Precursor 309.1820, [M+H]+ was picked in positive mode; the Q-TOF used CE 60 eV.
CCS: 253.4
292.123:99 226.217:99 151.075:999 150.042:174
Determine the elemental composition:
C16H24N2O4
Fragmentation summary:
151.075 C9H11O2+
The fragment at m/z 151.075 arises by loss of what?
C7H14N2O2
Can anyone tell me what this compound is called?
N-[1-(4-ethoxy-3-methoxyphenyl)ethyl]-1,2-oxazinane-2-carboxamide
SMILES:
CCOc1ccc(C(C)NC(=O)N2CCCCO2)cc1OC
